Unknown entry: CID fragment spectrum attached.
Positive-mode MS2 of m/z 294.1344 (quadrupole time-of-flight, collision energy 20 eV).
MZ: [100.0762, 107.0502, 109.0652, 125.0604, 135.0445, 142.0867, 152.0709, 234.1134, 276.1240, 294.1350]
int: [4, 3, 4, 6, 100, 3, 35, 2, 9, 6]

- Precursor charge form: [M+H]+
- Calc. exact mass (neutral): 293.1263
- Parent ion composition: C15H20NO5+
- Fragment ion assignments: 276.1240 C15H18NO4+, 152.0709 C8H10NO2+, 135.0445 C8H7O2+
- Annotation, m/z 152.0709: C8H10NO2+
- Neutral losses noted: H2O (water) to 276.1240
- Candidate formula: C15H19NO5
- Unsaturation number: 7
- What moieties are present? carboxylic acid, amide, phenol, benzene ring
- Which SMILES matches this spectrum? Cc1ccc(C(=O)NC2(CC(=O)O)CCOCC2)cc1O
